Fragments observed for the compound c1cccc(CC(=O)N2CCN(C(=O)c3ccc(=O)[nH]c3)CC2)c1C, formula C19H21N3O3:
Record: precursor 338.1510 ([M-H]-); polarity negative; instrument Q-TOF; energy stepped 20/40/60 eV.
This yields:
338.1516 100.0 / 206.0939 21.9 / 204.0785 20.8 / 177.0669 15.1 / 93.0229 11.1 / 94.0302 10.6 / 149.0362 6.2 / 131.0505 5.3 / 161.0361 4.9 / 121.0163 4.6 / 163.0522 4.0 / 162.0444 3.6
Ion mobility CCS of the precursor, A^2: 193.8
